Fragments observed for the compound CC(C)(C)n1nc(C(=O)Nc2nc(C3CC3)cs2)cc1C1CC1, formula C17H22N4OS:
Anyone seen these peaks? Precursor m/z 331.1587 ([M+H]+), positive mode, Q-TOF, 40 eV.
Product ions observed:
135.0560 | 100
141.0488 | 47
257.0865 | 13
275.0973 | 9
77.0393 | 6
CCS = 184.8
